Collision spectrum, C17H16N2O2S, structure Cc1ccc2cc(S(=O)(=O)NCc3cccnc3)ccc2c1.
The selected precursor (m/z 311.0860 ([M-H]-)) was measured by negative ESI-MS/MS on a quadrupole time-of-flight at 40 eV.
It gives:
78.034=3 112.040=8 128.064=4 141.070=100 205.033=43 247.121=5 311.090=7
